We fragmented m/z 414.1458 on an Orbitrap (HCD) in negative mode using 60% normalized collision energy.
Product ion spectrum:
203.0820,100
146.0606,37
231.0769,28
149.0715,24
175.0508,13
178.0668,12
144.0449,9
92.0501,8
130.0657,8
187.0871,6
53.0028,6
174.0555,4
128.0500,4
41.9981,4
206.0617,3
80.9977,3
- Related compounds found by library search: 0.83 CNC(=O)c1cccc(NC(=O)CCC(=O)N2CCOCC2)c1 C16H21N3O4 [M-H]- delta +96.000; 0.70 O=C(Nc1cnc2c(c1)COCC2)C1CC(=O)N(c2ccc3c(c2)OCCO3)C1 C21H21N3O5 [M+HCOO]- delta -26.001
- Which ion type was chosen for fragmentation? [M+HCOO]-
- Best-fit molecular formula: C20H20FN3O3
- Can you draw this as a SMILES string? CNC(=O)c1cccc(NC(=O)C2CC(=O)N(c3ccc(F)c(C)c3)C2)c1
